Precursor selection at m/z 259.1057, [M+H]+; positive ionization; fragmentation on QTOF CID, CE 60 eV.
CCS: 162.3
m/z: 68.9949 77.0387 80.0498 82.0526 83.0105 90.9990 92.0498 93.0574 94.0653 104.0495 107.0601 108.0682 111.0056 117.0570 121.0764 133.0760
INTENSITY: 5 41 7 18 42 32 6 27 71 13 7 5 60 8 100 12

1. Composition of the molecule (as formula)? C12H13F3N2O
2. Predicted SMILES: O=C(CC(F)(F)F)Nc1ccc2c(c1)CCCN2
3. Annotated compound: 3,3,3-trifluoro-N-(1,2,3,4-tetrahydroquinolin-6-yl)propanamide
